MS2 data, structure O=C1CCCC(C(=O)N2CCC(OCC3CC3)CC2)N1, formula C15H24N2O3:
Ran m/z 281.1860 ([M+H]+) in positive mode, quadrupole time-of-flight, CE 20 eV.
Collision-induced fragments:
# Weak (≤ 5 %)
152.108
# Medium (5–30 %)
209.129; 156.139; 102.092; 98.061; 84.082
# Strong (> 30 %)
281.186; 227.140
CCS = 173.2
